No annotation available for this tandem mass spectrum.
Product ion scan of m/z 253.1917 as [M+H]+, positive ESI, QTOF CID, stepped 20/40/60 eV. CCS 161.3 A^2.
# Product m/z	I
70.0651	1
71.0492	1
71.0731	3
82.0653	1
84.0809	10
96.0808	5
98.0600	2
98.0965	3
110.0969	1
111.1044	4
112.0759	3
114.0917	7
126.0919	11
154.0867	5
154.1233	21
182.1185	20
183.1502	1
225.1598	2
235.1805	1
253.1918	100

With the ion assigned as [M+H]+, the free molecule has mass 253.1917 - 1.0073 = 252.1844.
Exam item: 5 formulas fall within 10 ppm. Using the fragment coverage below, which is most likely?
C7H24N8S -0.2 ppm, 44%
C14H24N2O2 +2.6 ppm, 100%
C7H21FN8O +8.7 ppm, 32%
The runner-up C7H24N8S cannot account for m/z 154.1233, which C14H24N2O2 explains as C9H16NO+.
Fragment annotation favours C14H24N2O2, with a +2.6 ppm error and RDBE of 4.
Explained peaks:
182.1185 C10H16NO2+, loss of C4H9N
154.1233 C9H16NO+, loss of C5H9NO
154.0867 C8H12NO2+, loss of C6H13N
126.0919 C7H12NO+, loss of C7H13NO
114.0917 C6H12NO+, loss of C8H13NO
112.0759 C6H10NO+, loss of C8H15NO
111.1044 C7H13N+, loss of C7H12NO2
96.0808 C6H10N+, loss of C8H15NO2
84.0809 C5H10N+, loss of C9H15NO2; tetrahydropyridinium (piperidine type)
Give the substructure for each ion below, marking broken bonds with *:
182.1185 *C(=O)C1CCCN(C2CCOC2)C1
154.1233 *C1CCCN(C2CCOC2)C1
84.0809 *C1CCCN(*)C1
These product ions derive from O=C(NCC1CC1)C1CCCN(C2CCOC2)C1, molecular formula C14H24N2O2.
